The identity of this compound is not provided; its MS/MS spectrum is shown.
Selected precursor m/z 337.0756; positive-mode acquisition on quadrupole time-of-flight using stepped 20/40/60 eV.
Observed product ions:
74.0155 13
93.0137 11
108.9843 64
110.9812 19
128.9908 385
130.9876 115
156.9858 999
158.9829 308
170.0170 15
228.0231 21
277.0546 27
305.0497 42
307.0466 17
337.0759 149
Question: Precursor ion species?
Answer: [M+H]+
Question: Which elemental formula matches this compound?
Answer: C16H14ClFN2O3
Question: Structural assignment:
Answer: COC(=O)CN(C(=O)c1cccc(F)c1Cl)c1cccc(C)n1
